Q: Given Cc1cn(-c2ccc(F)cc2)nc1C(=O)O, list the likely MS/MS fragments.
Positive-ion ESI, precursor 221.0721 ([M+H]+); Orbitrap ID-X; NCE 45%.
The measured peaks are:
54.0338 / 13, 122.0400 / 31, 123.0353 / 7, 128.0495 / 7, 135.0479 / 23
146.0401 / 34 "C9H5FN+", 148.0557 / 39, 155.0604 / 13 "C10H7N2+", 160.0432 / 12 "C9H5FN2+", 164.0507 / 21
203.0616 / 36 "C11H8FN2O+", 221.0722 / 100 "C11H10FN2O2+"
